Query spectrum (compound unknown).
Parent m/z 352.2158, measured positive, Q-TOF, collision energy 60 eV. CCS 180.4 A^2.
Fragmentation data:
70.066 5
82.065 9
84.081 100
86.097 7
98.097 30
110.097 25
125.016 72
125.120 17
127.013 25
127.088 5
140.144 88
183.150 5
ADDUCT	[M+H]+
FORMULA	C19H30ClN3O
SMILES	CC(C)CN1CCC(NC(=O)NC(C)Cc2cccc(Cl)c2)CC1
NAME	1-[1-(3-chlorophenyl)propan-2-yl]-3-[1-(2-methylpropyl)piperidin-4-yl]urea
